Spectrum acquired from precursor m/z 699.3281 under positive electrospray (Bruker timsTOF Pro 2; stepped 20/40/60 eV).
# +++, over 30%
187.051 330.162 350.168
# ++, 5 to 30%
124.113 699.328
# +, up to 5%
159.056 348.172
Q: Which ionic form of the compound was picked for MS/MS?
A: [2M+H]+
Q: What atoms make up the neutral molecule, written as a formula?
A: C18H21F2N3O2
Q: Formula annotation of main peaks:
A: 124.113 C8H14N+
Q: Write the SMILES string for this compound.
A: O=C(NCCC1CCC(F)(F)CC1)c1cccc(-n2cc[nH]c2=O)c1
